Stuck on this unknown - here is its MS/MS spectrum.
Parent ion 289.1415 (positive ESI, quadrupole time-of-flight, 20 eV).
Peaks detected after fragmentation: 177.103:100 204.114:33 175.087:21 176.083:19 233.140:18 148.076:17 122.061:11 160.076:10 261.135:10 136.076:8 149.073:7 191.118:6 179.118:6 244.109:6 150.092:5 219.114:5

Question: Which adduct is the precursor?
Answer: [M+H]+
Question: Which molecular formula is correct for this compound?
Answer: C13H16N6O2
Question: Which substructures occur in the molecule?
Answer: amide, phenol, aniline nitrogen, benzene ring, piperazine
Question: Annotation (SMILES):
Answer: O=C(Cn1cnnn1)N1CCN(c2cccc(O)c2)CC1
